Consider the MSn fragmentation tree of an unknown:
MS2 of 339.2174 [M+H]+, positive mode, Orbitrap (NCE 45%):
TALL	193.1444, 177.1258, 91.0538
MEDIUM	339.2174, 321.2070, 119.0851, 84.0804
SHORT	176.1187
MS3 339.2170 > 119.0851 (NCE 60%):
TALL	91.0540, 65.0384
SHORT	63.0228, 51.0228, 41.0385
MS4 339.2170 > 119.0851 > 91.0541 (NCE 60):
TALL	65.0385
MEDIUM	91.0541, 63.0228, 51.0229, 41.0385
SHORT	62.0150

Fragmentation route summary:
C20H27N4O+ -(C11H16N4O)-> C9H11+ -(C2H4)-> C7H7+
formula: C20H26N4O
smiles: CCC(C(=O)NCc1nccc(N2CCCCC2)n1)c1ccccc1
